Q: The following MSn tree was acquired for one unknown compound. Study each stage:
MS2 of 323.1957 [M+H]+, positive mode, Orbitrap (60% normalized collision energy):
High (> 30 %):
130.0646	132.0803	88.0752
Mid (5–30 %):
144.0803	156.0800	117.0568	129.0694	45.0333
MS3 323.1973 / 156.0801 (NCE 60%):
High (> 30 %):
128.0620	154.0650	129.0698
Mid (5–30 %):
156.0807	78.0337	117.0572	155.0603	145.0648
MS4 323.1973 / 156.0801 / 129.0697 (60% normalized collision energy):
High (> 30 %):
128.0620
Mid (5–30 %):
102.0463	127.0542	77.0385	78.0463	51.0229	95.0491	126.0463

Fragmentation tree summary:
C17H27N2O4+, minus C6H17NO4 gives C11H10N+, minus CHN gives C10H9+
Q: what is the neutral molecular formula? C17H26N2O4
Output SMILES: C(C(O)CN(CCO)CC(O)COC)n1ccc2ccccc21
So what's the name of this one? 1-[(2-HYDROXY-3-METHOXYPROPYL)(2-HYDROXYETHYL)AMINO]-3-(1H-INDOL-1-YL)PROPAN-2-OL
